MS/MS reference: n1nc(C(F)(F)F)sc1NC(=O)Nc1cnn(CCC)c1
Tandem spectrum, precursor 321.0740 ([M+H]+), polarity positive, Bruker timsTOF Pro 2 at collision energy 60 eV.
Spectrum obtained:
82.0406	99
84.0563	78
85.9706	55
109.0760	27
110.0356	999
152.0822	26
170.0001	30
195.9792	25
Ion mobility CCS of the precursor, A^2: 173.5
